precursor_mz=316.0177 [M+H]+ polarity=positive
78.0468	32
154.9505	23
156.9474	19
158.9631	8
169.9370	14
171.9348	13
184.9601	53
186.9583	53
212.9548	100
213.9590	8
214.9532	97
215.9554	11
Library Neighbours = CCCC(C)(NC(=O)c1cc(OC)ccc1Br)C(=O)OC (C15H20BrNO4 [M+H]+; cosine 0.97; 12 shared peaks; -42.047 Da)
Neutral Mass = 315.0106
Formula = C12H14BrNO4
Precursor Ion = C12H15BrNO4+
Fragments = 212.9548 C8H6BrO2+; 184.9601 C7H6BrO+; 78.0468 C6H6+
Rdbe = 6
Groups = carboxylic acid, amide, methoxy, benzene ring, aryl bromide
Smiles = C(=O)(O)CCN(C)C(=O)c1ccc(Br)c(OC)c1
Name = 3-[1-(4-bromo-3-methoxyphenyl)-N-methylformamido]propanoic acid
Instrument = Bruker timsTOF Pro 2
Collision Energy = 40 eV
Ccs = 163.4
